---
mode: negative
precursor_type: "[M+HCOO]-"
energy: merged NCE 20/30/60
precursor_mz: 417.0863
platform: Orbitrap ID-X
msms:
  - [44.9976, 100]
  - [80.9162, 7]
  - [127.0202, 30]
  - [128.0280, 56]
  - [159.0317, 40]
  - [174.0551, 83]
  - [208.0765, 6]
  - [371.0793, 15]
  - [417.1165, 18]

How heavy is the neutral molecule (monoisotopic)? 372.0877
Formula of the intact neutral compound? C19H17ClN2O4
Fragment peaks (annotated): 371.0793 C19H16ClN2O4-
In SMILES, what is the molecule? COc1cccc(-c2cc(CNC(=O)c3cc(Cl)ccc3OC)no2)c1
